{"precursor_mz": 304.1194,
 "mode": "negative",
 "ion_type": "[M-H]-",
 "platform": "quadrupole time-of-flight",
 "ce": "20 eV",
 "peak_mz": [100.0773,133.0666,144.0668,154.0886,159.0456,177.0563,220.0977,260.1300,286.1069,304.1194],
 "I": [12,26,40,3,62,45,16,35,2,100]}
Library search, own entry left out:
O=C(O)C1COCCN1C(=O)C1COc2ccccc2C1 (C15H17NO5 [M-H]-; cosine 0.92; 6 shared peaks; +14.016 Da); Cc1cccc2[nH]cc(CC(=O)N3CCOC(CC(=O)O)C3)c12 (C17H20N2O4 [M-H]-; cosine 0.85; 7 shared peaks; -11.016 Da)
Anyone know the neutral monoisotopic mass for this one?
305.1263
Which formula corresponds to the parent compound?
C16H19NO5
Major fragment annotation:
177.0563 C10H9O3-, 159.0456 C10H7O2-, 144.0668 C6H10NO3-
Substructure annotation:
carboxylic acid, amide, benzene ring, morpholine
Which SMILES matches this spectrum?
O=C(O)CC1CN(C(=O)C2COc3ccccc3C2)CCO1
